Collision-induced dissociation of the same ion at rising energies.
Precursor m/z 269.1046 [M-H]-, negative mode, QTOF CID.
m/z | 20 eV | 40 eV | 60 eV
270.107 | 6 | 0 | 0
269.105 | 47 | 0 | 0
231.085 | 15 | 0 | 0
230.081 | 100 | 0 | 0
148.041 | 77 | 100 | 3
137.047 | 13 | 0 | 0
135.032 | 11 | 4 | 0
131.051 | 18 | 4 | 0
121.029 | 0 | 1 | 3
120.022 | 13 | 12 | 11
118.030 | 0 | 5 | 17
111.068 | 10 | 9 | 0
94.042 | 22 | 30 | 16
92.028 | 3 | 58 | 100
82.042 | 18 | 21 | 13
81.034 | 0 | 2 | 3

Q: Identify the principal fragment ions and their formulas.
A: 230.081 C11H10N4O2-; 148.041 C8H6NO2-; 137.047 C5H5N4O-; 131.051 C9H7O-; 120.022 C5H2N3O-; 118.030 C7H4NO-; 111.068 C4H7N4-; 94.042 C4H4N3-
Q: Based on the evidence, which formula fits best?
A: C14H14N4O2
Q: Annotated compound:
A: 4-(prop-2-yn-1-yloxy)-N-[2-(4H-1,2,4-triazol-3-yl)ethyl]benzamide
Q: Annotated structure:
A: C#CCOc1ccc(C(=O)NCCc2nnc[nH]2)cc1
